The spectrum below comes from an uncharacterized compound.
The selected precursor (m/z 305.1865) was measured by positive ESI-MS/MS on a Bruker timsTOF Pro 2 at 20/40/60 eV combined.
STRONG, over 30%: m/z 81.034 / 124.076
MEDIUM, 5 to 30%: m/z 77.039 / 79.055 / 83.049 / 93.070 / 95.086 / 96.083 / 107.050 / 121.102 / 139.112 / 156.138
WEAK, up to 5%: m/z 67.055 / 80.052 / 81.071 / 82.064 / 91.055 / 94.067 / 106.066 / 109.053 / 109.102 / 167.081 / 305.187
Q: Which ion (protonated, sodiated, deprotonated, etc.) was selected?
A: [M+H]+
Q: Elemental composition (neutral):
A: C17H24N2O3
Q: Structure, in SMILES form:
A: C1CCCC12COCCC2NC(=O)NC1CC1c1ccco1
Q: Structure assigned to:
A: rac-3-[(1R,2R)-2-(furan-2-yl)cyclopropyl]-1-{7-oxaspiro[4.5]decan-10-yl}urea
